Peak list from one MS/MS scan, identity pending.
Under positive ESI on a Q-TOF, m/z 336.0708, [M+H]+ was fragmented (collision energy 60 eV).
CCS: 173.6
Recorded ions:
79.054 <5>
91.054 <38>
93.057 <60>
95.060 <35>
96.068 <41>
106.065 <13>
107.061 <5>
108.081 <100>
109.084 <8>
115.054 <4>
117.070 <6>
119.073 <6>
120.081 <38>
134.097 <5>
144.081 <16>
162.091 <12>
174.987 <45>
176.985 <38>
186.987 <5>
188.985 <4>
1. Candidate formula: C15H18BrN3O
2. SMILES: C(=O)(CCn1nc(C)c(Br)c1C)Nc1ccc(C)cc1
